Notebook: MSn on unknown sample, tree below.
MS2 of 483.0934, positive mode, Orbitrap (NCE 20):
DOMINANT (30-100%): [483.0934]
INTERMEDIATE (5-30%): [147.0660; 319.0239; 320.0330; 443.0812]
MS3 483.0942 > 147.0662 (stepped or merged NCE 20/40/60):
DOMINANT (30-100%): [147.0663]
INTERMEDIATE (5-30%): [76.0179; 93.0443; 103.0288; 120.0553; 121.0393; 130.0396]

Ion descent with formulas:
C23H15ClF3N6O+ -(C16H8ClF3N2O)-> C7H7N4+
{"adduct": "[M+H]+", "formula": "C23H14ClF3N6O", "smiles": "c1nc(NC(c2cc3cccc(Cl)c3nc2-c2ccc[n+]([O-])c2)C(F)(F)F)c2ncccc2n1", "name": "Seletalisib"}
